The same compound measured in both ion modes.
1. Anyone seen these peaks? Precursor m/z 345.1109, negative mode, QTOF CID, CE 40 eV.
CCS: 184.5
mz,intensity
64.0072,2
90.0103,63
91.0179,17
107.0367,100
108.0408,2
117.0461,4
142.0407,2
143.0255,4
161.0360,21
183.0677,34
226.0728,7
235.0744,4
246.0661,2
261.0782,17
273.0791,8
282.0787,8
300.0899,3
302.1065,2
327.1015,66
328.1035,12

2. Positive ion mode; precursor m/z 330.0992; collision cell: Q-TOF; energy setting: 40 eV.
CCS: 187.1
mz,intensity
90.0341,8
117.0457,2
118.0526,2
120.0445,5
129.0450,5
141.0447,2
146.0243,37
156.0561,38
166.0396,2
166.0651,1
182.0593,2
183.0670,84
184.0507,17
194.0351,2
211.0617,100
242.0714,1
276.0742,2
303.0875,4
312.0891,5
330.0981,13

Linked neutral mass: 346.1182 from 345.1109 as [M-H]-; 346.1185 from 330.0992 as [M+H-NH3]+
Formula: C18H14N6O2
Fragments: from the [M+H-NH3]+ precursor, 211.0617 C11H7N4O+; 184.0507 C10H6N3O+; 183.0670 C10H7N4+; 156.0561 C9H6N3+; 146.0243 C8H4NO2+
Smiles: c1nn(-c2cccc(C(=O)Nc3ccccc3C(N)=O)c2)c(N)c1C#N
